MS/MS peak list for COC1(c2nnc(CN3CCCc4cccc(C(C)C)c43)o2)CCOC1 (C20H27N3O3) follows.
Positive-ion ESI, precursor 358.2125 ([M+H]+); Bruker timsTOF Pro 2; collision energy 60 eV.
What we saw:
130.066 14
144.081 42
145.089 100
158.097 23
160.112 20
172.112 20
173.120 63
188.144 29
CCS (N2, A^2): 190.5
